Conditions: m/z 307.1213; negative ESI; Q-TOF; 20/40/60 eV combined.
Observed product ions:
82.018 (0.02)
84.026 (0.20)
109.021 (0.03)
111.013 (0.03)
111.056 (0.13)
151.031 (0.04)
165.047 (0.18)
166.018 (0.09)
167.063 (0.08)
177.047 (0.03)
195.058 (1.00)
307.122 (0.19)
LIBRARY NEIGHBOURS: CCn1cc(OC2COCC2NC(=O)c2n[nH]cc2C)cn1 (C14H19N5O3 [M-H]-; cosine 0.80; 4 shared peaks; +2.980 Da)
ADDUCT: [M-H]-
NEUTRAL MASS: 308.1285
FORMULA: C14H17FN4O3
FRAGMENTS: 195.058 C9H8FN2O2-, 177.047 C9H6FN2O-, 167.063 C8H8FN2O-, 166.018 C7H3FN2O2-, 165.047 C8H6FN2O-, 151.031 C7H4FN2O-, 111.056 C5H7N2O-, 84.026 C4H3FN-
SMILES: C1OCC(Oc2cnn(CC)c2)C1NC(=O)c1cc(F)c[nH]1
